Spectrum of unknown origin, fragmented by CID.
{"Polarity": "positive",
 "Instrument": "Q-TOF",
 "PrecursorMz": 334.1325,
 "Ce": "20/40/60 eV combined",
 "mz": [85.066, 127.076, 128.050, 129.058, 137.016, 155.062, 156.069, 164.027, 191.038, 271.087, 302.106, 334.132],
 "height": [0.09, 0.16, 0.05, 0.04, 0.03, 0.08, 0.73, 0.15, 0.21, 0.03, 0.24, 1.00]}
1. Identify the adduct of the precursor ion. [M+H]+
2. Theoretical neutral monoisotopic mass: 333.1244
3. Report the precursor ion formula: C17H21ClN3O2+
4. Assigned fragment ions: 302.106 C16H17ClN3O+, 191.038 C10H8ClN2+, 128.050 C9H6N+, 127.076 C7H11O2+, 85.066 C5H9O+
5. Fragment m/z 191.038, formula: C10H8ClN2+
6. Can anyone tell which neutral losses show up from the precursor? CH4O (methanol) to 302.106
7. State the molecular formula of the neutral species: C17H20ClN3O2
8. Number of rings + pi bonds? 9
9. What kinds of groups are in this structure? amide; methoxy; benzene ring; imidazole; aryl chloride
10. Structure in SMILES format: COCCC1(C(=O)NCc2c(Cl)cccc2-n2ccnc2)CC1
